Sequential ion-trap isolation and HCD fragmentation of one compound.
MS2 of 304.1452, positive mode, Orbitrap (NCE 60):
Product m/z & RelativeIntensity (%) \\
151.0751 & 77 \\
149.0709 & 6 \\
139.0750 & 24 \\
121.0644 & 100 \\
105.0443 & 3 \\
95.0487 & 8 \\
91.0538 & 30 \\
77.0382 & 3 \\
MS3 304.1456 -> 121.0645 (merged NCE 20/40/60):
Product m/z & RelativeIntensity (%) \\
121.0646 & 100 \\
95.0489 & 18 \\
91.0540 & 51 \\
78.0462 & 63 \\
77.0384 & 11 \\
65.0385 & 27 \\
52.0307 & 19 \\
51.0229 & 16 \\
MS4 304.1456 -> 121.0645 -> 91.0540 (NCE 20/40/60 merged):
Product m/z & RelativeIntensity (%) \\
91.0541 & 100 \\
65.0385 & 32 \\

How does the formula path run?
C16H19FN3O2+ -(C8H10FN3O)-> C8H9O+ -(CH2O)-> C7H7+
{"adduct": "[M+H]+", "formula": "C16H18FN3O2", "smiles": "c1cc(OC)cc(OC)c1CNc1ncnc(C2CC2)c1F"}
